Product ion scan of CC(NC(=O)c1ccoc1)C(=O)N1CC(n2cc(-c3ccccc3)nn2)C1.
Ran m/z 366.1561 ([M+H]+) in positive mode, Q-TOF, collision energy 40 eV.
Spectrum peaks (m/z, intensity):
91.0547 7
95.0133 68 C5H3O2+
130.0668 3
132.0698 2
138.0558 18 C7H8NO2+
144.0807 3
146.0720 100 C8H8N3+
Collision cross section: 186.5
